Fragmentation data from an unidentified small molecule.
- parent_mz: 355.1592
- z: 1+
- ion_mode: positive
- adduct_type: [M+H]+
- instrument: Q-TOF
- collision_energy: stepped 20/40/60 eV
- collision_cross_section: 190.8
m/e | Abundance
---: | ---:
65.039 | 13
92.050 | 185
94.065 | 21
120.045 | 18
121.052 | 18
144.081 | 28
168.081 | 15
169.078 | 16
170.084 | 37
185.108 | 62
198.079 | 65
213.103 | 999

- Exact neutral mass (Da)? 354.1514
- What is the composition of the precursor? C19H23N4OS+
- Fragment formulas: 213.103 C13H13N2O+, 198.079 C12H10N2O+, 185.108 C12H13N2+, 170.084 C11H10N2+, 92.050 C6H6N+
- Annotate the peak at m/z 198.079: C12H10N2O+
- Neutral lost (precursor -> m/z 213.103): C6H10N2S
- Composition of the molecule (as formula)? C19H22N4OS
- What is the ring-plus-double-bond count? 11
- Can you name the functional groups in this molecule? amide; pyridine; thiazole
- Best-matching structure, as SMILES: c1(C)sc(CNC(=O)c2cc(C)n(Cc3ccccn3)c2C)nc1C
